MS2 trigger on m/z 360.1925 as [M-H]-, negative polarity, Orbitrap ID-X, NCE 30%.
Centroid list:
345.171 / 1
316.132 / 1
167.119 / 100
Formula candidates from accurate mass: C19H27N3O4 (-1.1 ppm), C15H31F3NO3P (+1.1 ppm), C13H28N7O3P (+1.8 ppm), C14H27F4N3O3 (+2.6 ppm), C12H27N9O2S (-3.0 ppm); 20 CHNOPSFCl formulas within 5 ppm
Formula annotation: C19H27N3O4
Which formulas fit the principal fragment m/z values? 167.119 C9H15N2O-
Translate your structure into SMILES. CCOc1cc(NC(=O)N2CCC(NC(=O)C3CC3)CC2)ccc1OC
